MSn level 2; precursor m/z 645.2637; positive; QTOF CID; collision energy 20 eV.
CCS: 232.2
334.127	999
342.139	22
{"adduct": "[2M+Na]+", "neutral_mass": "311.1369", "formula": "C15H21NO6"}
